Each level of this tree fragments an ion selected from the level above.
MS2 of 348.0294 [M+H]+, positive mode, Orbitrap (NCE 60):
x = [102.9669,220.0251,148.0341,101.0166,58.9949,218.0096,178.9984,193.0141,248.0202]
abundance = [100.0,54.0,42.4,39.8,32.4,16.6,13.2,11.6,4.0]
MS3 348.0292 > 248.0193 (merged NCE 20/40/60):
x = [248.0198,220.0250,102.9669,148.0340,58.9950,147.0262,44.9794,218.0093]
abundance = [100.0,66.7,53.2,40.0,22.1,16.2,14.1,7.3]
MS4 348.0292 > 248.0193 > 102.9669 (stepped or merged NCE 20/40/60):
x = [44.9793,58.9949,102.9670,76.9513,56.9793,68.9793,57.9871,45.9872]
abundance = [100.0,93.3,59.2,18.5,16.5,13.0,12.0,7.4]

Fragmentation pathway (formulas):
C15H14N3OS3+ -(C3H4N2S)-> C12H10NOS2+
1. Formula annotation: C15H13N3OS3
2. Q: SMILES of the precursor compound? Cc1ccc(-c2csc(SCC(=O)Nc3nccs3)n2)cc1
